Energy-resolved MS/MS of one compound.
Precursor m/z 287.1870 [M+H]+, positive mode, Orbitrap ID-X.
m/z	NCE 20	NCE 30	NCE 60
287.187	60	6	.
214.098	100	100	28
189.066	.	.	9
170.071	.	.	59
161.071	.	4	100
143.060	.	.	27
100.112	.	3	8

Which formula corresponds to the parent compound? C16H22N4O. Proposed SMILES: CCN(CC)CCNC(=O)c1ccc2cc(N)ccc2n1. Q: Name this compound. 6-amino-N-(2-(diethylamino)ethyl)quinoline-2-carboxamide.
